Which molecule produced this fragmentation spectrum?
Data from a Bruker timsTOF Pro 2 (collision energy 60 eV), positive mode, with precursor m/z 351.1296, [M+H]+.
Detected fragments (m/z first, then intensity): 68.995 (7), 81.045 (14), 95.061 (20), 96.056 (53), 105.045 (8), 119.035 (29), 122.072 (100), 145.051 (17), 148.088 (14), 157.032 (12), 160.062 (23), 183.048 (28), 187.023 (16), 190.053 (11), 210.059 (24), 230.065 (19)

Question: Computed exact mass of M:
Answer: 350.1215
Question: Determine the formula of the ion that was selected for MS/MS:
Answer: C14H14F3N8+
Question: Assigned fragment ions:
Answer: 230.065 C8H7F3N5+, 210.059 C8H6F2N5+, 187.023 C6H2F3N4+, 160.062 C7H6N5+, 145.051 C7H5N4+, 122.072 C6H8N3+, 119.035 C5H3N4+, 96.056 C4H6N3+
Question: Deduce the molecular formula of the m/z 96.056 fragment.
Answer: C4H6N3+
Question: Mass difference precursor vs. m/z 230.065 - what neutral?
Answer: C6H7N3
Question: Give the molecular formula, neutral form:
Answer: C14H13F3N8
Question: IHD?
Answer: 11
Question: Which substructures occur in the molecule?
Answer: piperazine; imidazole; pyrimidine; trifluoromethyl
Question: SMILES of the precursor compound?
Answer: FC(F)(F)c1nc(N2CCN(c3cccnn3)CC2)c2nc[nH]c2n1
Question: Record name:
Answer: 6-[4-(pyridazin-3-yl)piperazin-1-yl]-2-(trifluoromethyl)-9H-purine
